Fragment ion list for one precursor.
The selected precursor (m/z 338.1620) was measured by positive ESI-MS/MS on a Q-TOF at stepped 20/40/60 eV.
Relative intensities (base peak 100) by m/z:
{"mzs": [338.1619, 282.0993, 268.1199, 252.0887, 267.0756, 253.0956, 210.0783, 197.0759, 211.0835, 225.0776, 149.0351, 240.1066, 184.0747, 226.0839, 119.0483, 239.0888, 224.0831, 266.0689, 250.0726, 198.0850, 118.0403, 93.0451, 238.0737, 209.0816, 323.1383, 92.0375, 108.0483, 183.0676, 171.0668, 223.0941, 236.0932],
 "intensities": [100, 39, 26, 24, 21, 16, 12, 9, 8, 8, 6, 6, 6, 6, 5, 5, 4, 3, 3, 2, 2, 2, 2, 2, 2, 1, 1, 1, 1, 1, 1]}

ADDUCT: [M+H]+
FORMULA: C18H19N5O2
SMILES: c1(Nc2ccc3c(c2)N(C)C(=O)C(C)(C)CO3)ncnc2[nH]ccc12
